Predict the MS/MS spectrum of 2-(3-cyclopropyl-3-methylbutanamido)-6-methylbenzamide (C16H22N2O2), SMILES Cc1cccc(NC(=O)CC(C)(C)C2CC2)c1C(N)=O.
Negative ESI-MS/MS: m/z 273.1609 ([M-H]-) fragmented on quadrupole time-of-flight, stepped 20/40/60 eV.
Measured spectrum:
131.061 = 100 C8H7N2-
149.072 = 71 C8H9N2O-
273.161 = 50 C16H21N2O2-
255.150 = 43 C16H19N2O-
106.065 = 7 C7H8N-
171.057 = 4 C10H7N2O-
Ion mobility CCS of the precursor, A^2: 179.2
